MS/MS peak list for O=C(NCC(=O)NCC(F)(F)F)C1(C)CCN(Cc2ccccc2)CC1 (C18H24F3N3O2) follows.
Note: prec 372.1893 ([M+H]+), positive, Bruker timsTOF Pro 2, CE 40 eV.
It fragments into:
- intense, above 30% of base peak: 91.0546 [C7H7+]
- moderate, 5-30%: 96.0813 [C6H10N+] 188.1441 216.1391 372.1895 [C18H25F3N3O2+]
- faint, below 5%: 153.1030 280.1275 [C11H17F3N3O2+]
